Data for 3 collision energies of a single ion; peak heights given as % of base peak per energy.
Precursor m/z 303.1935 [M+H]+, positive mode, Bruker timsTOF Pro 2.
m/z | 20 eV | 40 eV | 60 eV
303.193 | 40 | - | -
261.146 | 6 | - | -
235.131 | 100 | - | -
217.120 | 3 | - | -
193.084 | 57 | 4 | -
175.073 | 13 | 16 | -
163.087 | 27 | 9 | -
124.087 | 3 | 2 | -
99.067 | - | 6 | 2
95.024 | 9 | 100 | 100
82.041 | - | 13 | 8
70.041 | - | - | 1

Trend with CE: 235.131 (C10H15N6O+) dominant early, 95.024 (C4H3N2O+) dominant late.
1. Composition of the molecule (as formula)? C15H22N6O
2. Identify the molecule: 1-cyclopentyl-N-{[1-(propan-2-yl)-1H-1,2,4-triazol-5-yl]methyl}-1H-pyrazole-5-carboxamide
3. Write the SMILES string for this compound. CC(C)n1ncnc1CNC(=O)c1ccnn1C1CCCC1
